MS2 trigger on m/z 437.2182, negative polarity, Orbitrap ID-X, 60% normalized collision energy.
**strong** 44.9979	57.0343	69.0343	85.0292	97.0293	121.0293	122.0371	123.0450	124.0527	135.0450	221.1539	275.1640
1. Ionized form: [M+HCOO]-
2. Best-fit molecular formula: C22H32O6
3. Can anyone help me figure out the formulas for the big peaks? 122.0371 C7H6O2-, 85.0292 C4H5O2-, 57.0343 C3H5O-
4. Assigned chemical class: Organoheterocyclic compounds > Oxepanes
5. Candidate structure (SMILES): C=C1C(O)C(O)C2(CC3C(C)=CCC4C(C)(C(=O)O)CCCC34C)OC2C1O
6. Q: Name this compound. Epoxyphomalin C
